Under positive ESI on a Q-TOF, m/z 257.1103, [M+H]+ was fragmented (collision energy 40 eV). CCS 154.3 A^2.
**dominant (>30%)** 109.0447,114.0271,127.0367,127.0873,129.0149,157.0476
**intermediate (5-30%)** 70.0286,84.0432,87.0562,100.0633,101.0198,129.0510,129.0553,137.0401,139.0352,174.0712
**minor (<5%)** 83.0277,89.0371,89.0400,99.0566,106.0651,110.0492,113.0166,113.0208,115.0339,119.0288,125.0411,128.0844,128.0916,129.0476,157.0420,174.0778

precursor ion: C12H15F2N2O2+
formula: C12H14F2N2O2
rdbe: 6
smiles: c1(OCCNC(=O)NCC=C)ccc(F)cc1F
